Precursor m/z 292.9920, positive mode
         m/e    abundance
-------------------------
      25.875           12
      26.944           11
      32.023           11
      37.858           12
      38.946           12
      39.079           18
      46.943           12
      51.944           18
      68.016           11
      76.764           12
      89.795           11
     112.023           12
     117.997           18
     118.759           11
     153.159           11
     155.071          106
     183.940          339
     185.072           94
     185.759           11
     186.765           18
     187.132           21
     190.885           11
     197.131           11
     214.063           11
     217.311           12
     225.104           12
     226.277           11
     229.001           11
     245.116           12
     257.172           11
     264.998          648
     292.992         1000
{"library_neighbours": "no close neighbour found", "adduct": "[M+H-NH3]+", "formula": "C12H12BrN3O2", "fragments": "264.998 C11H10BrN2O+, 185.072 C11H9N2O+, 183.940 C6H3BrNO+", "groups": "amide; pyridine; pyrrolidine; aryl bromide", "smiles": "NC(=O)C12CC(CN1C(=O)c1ccc(Br)cn1)C2", "name": "2-(5-bromopyridine-2-carbonyl)-2-azabicyclo[2.1.1]hexane-1-carboxamide", "instrument": "Bruker timsTOF Pro 2", "collision_energy": "20 eV", "ccs": "159.3"}
